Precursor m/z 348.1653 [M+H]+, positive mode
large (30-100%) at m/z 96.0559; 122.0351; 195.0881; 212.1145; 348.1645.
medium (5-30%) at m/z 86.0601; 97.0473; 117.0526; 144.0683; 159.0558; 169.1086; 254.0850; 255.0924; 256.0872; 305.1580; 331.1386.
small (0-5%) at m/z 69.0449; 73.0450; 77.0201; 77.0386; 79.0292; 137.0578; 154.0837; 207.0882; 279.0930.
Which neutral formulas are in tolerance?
C10H22N9O3P (-0.9 ppm), C16H24ClF2N3O (+1.2 ppm), C14H20F3N5O2 (+3.2 ppm), C14H26N3O5P (-8.6 ppm), C15H26ClN3O4 (-9.1 ppm); 48 CHNOPSFCl formulas within 10 ppm
Which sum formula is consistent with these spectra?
C14H20F3N5O2
Formula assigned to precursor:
C14H21F3N5O2+
Determine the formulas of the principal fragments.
331.1386 C14H18F3N4O2+, 212.1145 C8H14N5O2+, 195.0881 C8H11N4O2+, 169.1086 C7H13N4O+, 122.0351 C5H4N3O+, 117.0526 C6H7F2+, 96.0559 C4H6N3+, 86.0601 C4H8NO+
DBE:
6
Please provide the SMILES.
CN(C)C(=O)Cn1ccc(NC(=O)NC(C)(C2CC2)C(F)(F)F)n1
Which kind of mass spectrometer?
Bruker timsTOF Pro 2
CE:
20/40/60 eV combined
Collision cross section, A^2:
181.6
